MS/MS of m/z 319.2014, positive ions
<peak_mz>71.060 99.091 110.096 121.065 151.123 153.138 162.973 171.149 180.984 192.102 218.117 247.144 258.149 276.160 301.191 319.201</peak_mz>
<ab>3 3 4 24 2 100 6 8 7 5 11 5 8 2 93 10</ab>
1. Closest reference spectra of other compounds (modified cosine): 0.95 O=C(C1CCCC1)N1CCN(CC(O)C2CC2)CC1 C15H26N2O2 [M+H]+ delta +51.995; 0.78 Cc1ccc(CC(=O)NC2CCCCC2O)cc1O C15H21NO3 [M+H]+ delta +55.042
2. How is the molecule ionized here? [M+H]+
3. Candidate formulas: C8H24F2N8O3 (+0.6 ppm), C18H26N2O3 (-0.7 ppm), C13H26F4N2O2 (+3.4 ppm), C18H29ClF2 (+4.8 ppm); 10 CHNOPSFCl formulas within 5 ppm
4. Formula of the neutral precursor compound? C18H26N2O3
5. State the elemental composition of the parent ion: C18H27N2O3+
6. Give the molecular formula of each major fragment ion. 301.191 C18H25N2O2+; 258.149 C16H20NO2+; 247.144 C14H19N2O2+; 218.117 C13H16NO2+; 192.102 C11H14NO2+; 171.149 C9H19N2O+; 153.138 C9H17N2+; 121.065 C8H9O+
7. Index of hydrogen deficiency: 7
8. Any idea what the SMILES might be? COc1ccc(CC(=O)N2CCN(CC(O)C3CC3)CC2)cc1
9. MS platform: Orbitrap ID-X
10. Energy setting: 30% (normalized)
